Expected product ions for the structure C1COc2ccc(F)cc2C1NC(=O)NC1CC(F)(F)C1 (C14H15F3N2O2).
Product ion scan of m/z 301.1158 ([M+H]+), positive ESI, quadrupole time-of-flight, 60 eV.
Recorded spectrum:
**S (30-100%)** 77.038 [C6H5+], 103.055 [C8H7+], 123.061 [C8H8F+]
**M (5-30%)** 95.029 [C6H4F+], 151.055 [C9H8FO+]
**W (0-5%)** 97.045 [C6H6F+], 101.039 [C5H6FO+], 133.045 [C9H6F+]
Ion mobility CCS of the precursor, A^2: 165.5
